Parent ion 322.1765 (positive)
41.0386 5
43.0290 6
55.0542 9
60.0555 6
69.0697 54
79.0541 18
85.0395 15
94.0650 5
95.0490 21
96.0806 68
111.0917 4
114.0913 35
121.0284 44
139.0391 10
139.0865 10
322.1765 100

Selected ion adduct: [M+H]+
Possible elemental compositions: C16H23N3O4 (+1.1 ppm), C19H22F3N (-3.8 ppm), C15H28ClNO4 (-4.6 ppm); 12 CHNOPSFCl formulas within 5 ppm
What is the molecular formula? C16H23N3O4
Peak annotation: 139.0865 C7H11N2O+; 139.0391 C7H7O3+; 121.0284 C7H5O2+; 96.0806 C6H10N+; 95.0490 C6H7O+; 79.0541 C6H7+; 69.0697 C5H9+; 55.0542 C4H7+
What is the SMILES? CCOC(=O)c1ccc(OC(=O)CCCCCN=C(N)N)cc1
Compound: gabexate
Instrument: Orbitrap ID-X
CE: merged NCE 20/45/60
